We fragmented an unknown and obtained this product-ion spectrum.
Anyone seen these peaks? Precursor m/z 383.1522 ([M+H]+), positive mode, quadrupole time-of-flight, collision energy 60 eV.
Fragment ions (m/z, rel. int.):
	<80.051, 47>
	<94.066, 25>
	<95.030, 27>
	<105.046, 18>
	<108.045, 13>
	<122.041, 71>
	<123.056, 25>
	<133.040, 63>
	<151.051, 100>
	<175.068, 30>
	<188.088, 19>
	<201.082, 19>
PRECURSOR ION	C20H20FN4O3+
FORMULA	C20H19FN4O3
SMILES	O=C(NCc1ccnc(O)c1)C1CCOC1c1cnn(-c2ccccc2F)c1
NAME	(2S,3S)-2-[1-(2-fluorophenyl)-1H-pyrazol-4-yl]-N-[(2-hydroxypyridin-4-yl)methyl]oxolane-3-carboxamide
